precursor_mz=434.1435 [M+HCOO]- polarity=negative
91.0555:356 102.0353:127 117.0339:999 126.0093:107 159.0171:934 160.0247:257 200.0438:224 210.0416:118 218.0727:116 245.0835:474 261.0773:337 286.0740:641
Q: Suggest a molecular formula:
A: C19H18F3N5O
Q: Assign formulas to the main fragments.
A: 245.0835 C15H9N4-; 117.0339 C8H5O-; 91.0555 C7H7-
Q: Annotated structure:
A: O=C(NC1CC1)C(NCc1nnc2ccc(C(F)(F)F)cn12)c1ccccc1
Q: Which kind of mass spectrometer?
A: Bruker timsTOF Pro 2
Q: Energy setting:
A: 60 eV
Q: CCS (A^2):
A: 194.4
